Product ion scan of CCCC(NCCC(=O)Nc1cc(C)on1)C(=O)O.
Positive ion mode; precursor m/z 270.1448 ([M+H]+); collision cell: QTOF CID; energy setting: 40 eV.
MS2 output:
peaks = {99.056: 100, 84.081: 77, 102.092: 61, 130.087: 19, 88.040: 17, 123.056: 9, 72.081: 8, 111.055: 7}
